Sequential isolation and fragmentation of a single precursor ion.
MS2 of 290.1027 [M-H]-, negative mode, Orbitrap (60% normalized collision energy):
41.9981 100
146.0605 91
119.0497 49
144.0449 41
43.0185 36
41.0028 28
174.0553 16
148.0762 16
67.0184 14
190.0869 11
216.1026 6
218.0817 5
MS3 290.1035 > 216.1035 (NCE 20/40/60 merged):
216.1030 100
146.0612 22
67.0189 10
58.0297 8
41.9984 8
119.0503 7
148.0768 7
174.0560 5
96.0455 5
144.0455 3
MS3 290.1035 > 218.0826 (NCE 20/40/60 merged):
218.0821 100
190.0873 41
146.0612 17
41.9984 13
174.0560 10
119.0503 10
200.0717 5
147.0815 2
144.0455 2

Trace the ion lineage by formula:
C15H16NO5- -(C2H2O3)-> C13H14NO2-
C15H16NO5- -(C3H4O2)-> C12H12NO3-
- Best-fit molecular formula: C15H17NO5
- Predicted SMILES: O=C(NC(C(=O)O)c1ccc2c(c1)CCO2)C1CCCO1
